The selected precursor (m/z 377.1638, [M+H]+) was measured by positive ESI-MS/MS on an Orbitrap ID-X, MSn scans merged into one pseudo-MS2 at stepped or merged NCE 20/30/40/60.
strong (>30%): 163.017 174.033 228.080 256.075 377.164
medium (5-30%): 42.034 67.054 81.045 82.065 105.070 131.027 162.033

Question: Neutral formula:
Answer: C18H24N4O3S
Question: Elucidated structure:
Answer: Cn1cnc(S(=O)(=O)N2CCC(C(=O)NCCc3ccccc3)CC2)c1
